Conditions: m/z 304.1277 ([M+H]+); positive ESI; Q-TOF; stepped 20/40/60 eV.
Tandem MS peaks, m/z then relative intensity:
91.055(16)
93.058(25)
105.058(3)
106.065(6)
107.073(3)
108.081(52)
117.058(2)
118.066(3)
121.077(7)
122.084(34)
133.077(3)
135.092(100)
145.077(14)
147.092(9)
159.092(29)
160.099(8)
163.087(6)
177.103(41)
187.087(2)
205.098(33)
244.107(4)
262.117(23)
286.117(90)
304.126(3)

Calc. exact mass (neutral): 303.1195
State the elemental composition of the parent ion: C13H17F3N3O2+
Which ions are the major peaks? 286.117 C13H15F3N3O+, 262.117 C11H15F3N3O+, 205.098 C11H13N2O2+, 160.099 C10H12N2+, 159.092 C10H11N2+, 147.092 C9H11N2+, 122.084 C7H10N2+, 106.065 C7H8N+
Formula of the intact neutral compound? C13H16F3N3O2
Anyone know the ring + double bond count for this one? 6
Which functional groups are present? amide, aniline nitrogen, benzene ring, trifluoromethyl
Please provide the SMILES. N(C(C)=O)c1ccc(C)cc1NCC(=O)NCC(F)(F)F
